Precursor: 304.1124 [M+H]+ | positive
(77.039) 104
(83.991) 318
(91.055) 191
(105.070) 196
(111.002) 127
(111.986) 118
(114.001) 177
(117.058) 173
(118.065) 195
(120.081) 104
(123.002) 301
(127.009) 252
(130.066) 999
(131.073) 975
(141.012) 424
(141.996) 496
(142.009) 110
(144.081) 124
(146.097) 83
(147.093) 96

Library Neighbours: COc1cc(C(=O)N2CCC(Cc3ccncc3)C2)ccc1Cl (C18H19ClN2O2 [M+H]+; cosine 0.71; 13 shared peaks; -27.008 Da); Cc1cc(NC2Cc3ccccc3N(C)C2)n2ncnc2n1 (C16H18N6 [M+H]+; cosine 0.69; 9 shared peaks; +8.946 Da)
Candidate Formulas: C12H18FN3O3S (-0.6 ppm), C13H11F2N7 (+2.4 ppm), C15H17N3O2S (+3.2 ppm); 45 CHNOPSFCl formulas within 10 ppm
Formula: C15H17N3O2S
Precursor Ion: C15H18N3O2S+
Fragments: 141.996 C5H4NO2S+; 141.012 C5H5N2OS+; 131.073 C9H9N+; 130.066 C9H8N+; 83.991 C3H2NS+
Smiles: CN1CCN(C(=O)c2csc(CO)n2)Cc2ccccc21
Name: [4-(1-methyl-2,3,4,5-tetrahydro-1H-1,4-benzodiazepine-4-carbonyl)-1,3-thiazol-2-yl]methanol
Instrument: Bruker timsTOF Pro 2
Collision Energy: 60 eV
Ccs: 164.9
